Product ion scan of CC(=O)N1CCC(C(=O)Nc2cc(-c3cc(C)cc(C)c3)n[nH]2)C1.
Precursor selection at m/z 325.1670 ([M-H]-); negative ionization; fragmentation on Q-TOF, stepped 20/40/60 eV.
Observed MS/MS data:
186.103 (91, C11H12N3-), 212.083 (15, C12H10N3O-), 283.156 (46, C16H19N4O-), 325.167 (100, C18H21N4O2-)
CCS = 203.2
